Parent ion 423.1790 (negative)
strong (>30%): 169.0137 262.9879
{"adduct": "[M+Cl]-", "formula": "C19H32O8", "class": "Lipids and lipid-like molecules > Fatty Acyls > Fatty acyl glycosides", "name": "Dihydroroseoside", "smiles": "OC1(C=CC(C)OC2OC(CO)C(O)C(O)C2O)C(C)CC(=O)CC1(C)C", "instrument": "Orbitrap ID-X", "collision_energy": "NCE 30%"}
